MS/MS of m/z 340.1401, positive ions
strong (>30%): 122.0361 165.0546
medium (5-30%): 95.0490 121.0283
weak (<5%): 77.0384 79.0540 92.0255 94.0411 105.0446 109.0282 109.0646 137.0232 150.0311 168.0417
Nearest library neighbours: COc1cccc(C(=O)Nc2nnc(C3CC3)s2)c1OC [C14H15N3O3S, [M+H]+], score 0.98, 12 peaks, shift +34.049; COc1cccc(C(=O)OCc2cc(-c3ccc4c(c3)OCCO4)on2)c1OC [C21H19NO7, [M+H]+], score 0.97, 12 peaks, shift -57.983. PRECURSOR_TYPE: [M+H]+. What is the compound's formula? C17H17N5O3. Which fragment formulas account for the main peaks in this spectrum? 165.0546 C9H9O3+, 150.0311 C8H6O3+, 122.0361 C7H6O2+, 121.0283 C7H5O2+, 95.0490 C6H7O+, 79.0540 C6H7+. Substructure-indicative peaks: 77.0384 = phenyl. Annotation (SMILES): COc1cccc(C(=O)Nc2ccc(C)c(-n3cnnn3)c2)c1OC. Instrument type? Orbitrap ID-X. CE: NCE 15/20/60 merged.
